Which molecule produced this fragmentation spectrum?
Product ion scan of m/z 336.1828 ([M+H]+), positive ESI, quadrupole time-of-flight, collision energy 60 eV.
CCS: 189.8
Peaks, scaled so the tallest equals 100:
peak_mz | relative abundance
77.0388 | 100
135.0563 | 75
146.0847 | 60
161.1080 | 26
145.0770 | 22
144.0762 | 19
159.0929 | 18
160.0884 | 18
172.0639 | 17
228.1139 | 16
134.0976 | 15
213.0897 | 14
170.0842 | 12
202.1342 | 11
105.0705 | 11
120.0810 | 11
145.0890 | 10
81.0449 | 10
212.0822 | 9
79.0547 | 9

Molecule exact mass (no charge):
335.1746
Q: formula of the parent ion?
C19H22N5O+
Assign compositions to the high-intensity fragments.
172.0639 C8H6N5+; 135.0563 C7H7N2O+; 77.0388 C6H5+
Interpret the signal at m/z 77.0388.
C6H5+
Seeing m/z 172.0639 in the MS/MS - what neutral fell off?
C11H16O
Any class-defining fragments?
77.0388 = phenyl
Write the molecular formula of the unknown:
C19H21N5O
Ring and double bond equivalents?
12
Substructures:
amide, benzene ring, pyrazole
Which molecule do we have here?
5-cyclopropyl-N-[1-(3,5-dimethylphenyl)-3-methyl-1H-pyrazol-5-yl]-1H-pyrazole-3-carboxamide
Structure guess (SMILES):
Cc1cc(C)cc(-n2nc(C)cc2NC(=O)c2cc(C3CC3)[nH]n2)c1
